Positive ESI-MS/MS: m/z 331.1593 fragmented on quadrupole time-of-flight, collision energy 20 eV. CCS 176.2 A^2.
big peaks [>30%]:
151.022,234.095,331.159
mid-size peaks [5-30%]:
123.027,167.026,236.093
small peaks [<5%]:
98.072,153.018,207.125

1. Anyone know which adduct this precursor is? [M+H]+
2. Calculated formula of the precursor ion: C17H23N4OS+
3. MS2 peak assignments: 234.095 C13H16NOS+, 151.022 C8H7OS+, 123.027 C7H7S+
4. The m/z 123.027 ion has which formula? C7H7S+
5. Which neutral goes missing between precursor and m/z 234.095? C4H7N3
6. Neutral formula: C17H22N4OS
7. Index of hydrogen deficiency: 9
8. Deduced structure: Cc1nc(C)n(C2CCCN(C(=O)c3sccc3C3CC3)C2)n1
